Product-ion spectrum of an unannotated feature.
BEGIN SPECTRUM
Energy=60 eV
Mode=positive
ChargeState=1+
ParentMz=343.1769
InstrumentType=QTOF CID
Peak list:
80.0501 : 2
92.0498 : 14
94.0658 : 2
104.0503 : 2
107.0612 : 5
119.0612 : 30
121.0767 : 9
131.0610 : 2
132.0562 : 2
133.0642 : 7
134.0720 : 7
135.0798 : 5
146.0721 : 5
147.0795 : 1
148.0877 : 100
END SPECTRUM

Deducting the [M+H]+ adduct from the precursor gives 343.1769 - 1.0073 = 342.1696 Da.
Accurate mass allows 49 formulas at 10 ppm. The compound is C18H22N4O3 (+1.3 ppm, 10 rings plus double bonds).
Main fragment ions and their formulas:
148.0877 C8H10N3+, loss of C10H13NO3
135.0798 C9H11O+, loss of C9H12N4O2
134.0720 C7H8N3+, loss of C11H15NO3
133.0642 C9H9O+, loss of C9H14N4O2
121.0767 C7H9N2+, loss of C11H14N2O3
119.0612 C7H7N2+, loss of C11H16N2O3
92.0498 C6H6N+, loss of C12H17N3O3
Fragment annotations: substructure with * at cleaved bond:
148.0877 *CN1CCc2cncnc2C1
134.0720 *N1CCc2cncnc2C1
121.0767 *CCc1cncnc1C*
119.0612 *CCc1cncnc1C*
Identified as O(C)c1ccccc1OCCNC(=O)CN1CCc2cncnc2C1 (molecular formula C18H22N4O3).
